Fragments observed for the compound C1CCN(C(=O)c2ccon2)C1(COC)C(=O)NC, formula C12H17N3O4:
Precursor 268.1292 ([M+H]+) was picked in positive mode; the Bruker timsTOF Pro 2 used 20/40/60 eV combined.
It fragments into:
237.103: 56
236.105: 288
236.088: 37
209.092: 1000
195.076: 79
151.086: 45
149.071: 24
114.091: 52
113.086: 62
98.060: 173
97.067: 32
96.008: 358
82.065: 128
80.051: 23
78.032: 20
70.066: 30
CCS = 154.1
